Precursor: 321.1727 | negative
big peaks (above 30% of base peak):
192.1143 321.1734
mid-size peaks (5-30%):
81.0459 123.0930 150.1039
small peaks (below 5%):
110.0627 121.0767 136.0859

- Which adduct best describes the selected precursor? [M-H]-
- Formulas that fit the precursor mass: C19H22N4O (+1.9 ppm), C19H30S2 (+3.4 ppm), C17H32Cl2O (-9.4 ppm); 25 CHNOPSFCl formulas within 10 ppm
- What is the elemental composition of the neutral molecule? C19H22N4O
- Elemental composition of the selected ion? C19H21N4O-
- Structural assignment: Cn1cc(C2CCCN2C(=O)CCc2c[nH]c3ccccc23)cn1
- MS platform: Bruker timsTOF Pro 2
- Collision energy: 20/40/60 eV combined
- CCS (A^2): 173.8
